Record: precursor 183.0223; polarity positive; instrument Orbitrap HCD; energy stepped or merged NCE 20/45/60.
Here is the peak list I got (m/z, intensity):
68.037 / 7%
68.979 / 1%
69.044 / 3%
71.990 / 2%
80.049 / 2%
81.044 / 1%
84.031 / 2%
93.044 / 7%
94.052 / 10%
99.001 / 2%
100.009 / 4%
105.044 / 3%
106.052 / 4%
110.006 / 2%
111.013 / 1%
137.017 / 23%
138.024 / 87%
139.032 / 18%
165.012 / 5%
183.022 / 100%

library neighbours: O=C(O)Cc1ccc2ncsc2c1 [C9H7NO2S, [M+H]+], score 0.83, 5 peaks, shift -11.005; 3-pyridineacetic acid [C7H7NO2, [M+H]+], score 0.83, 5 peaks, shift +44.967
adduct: [M+H]+
formula: C7H6N2O2S
smiles: O=C(O)Cc1csc2nccn12
